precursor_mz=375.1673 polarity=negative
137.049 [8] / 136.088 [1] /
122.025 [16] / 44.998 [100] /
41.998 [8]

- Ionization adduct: [M+HCOO]-
- Monoisotopic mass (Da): 330.1692
- Molecular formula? C17H22N4O3
- Determine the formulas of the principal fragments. 137.049 C7H7NO2-; 41.998 CNO-
- Which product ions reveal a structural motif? 41.998 = cyanate
- Translate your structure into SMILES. CCOc1ccc(NC(=O)NC2CCc3[nH]ncc3C2)cc1OC
- Which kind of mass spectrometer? Orbitrap ID-X
- Which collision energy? NCE 60
